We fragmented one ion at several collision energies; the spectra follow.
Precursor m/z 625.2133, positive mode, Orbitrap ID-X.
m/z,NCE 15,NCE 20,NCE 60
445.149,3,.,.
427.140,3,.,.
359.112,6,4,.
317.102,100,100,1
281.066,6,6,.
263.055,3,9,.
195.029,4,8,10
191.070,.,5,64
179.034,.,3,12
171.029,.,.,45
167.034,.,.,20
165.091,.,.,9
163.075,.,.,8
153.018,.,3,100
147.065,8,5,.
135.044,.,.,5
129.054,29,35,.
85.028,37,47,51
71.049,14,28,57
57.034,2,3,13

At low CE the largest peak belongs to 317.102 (C17H17O6+); by high CE, 153.018 (C7H5O4+) is largest.
Question: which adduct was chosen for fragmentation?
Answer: [M+H]+
Question: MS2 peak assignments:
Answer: 317.102 C17H17O6+, 195.029 C9H7O5+, 191.070 C11H11O3+, 179.034 C9H7O4+, 171.029 C7H7O5+, 167.034 C8H7O4+, 153.018 C7H5O4+, 129.054 C6H9O3+
Question: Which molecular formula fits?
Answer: C29H36O15
Question: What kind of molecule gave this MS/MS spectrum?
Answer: Flavonoids / Flavonoid glycosides
Question: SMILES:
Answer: COc1ccc(C=CC(=O)c2c(O)cc(OC3OC(COC4OC(C)C(O)C(O)C4O)C(O)C(O)C3O)cc2OC)cc1O
Question: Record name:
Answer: Hesperidin methylchalcone
